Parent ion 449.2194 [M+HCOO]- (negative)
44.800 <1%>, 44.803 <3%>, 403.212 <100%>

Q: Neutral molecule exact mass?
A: 404.2212
Q: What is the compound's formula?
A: C24H28N4O2
Q: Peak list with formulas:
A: 403.212 C24H27N4O2-
Q: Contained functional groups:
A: amide; lactam; benzene ring; imidazole
Q: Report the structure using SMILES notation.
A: CC(C)CC(C(=O)NCCCc1nc2ccccc2[nH]1)N1Cc2ccccc2C1=O
Q: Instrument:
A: Orbitrap ID-X
Q: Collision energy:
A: 15% (normalized)
